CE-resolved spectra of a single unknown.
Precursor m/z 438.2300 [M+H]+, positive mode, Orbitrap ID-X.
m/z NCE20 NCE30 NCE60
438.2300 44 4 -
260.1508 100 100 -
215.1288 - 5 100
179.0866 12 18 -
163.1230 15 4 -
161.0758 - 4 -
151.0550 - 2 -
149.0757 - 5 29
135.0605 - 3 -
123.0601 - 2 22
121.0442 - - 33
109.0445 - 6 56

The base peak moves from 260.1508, C13H18N5O+, at the lowest energy to 215.1288, C12H15N4+, at the highest.
Fragments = 260.1508 C13H18N5O+, 215.1288 C12H15N4+, 179.0866 C11H12FO+, 149.0757 C10H10F+, 123.0601 C8H8F+, 121.0442 C8H6F+, 109.0445 C7H6F+
Formula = C24H28FN5O2
Smiles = Cc1cc(C)nc(-n2nc(C)c(CC(=O)NC3(c4ccc(F)cc4)CCOCC3)c2C)n1
